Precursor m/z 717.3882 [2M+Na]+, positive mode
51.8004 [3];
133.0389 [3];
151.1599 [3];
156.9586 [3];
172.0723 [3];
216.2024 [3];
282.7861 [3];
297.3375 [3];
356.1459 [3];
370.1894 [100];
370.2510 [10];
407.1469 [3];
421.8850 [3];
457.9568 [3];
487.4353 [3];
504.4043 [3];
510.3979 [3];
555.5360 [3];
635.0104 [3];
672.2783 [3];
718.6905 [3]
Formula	C22H25N3O
Fragments	370.1894 C22H25N3NaO+
Smiles	c1cc(C(=O)N(C)C)ccc1CN(CC)Cc1ccc2ncccc2c1
Instrument	Bruker timsTOF Pro 2
Collision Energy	20 eV
Ccs	270.2
